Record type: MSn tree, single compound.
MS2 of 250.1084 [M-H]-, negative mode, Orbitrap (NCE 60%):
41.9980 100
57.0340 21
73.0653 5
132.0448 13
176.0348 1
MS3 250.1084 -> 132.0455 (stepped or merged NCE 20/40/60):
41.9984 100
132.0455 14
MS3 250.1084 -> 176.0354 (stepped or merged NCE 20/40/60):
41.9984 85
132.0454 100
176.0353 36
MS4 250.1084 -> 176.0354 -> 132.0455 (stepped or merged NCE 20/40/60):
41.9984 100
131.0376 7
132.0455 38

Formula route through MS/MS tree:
C13H16NO4- -(C5H10O3)-> C8H6NO-
C13H16NO4- -(C4H10O)-> C9H6NO3- -(CO2)-> C8H6NO-
- Composition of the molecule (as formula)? C13H17NO4
- Deduced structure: Cc1cccc(NC(=O)OC(C)(C)C)c1C(=O)O
- Compound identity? Boc-2-amino-6-methylbenzoic acid
